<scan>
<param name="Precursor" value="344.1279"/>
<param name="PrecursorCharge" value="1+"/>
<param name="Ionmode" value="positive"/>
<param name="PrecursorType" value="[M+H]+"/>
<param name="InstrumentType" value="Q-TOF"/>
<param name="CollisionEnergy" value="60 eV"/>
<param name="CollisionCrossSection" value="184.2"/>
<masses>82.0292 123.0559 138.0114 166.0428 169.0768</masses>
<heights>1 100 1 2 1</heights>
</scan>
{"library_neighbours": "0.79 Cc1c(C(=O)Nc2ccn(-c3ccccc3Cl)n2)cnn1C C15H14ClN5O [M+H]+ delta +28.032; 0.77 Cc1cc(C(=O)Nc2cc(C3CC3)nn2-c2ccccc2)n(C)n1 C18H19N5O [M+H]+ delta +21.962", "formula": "C17H18ClN5O", "fragments": "123.0559 C6H7N2O+", "rdbe": "11", "smiles": "CCc1c(NC(=O)c2cnn(C)c2C)cnn1-c1ccccc1Cl"}
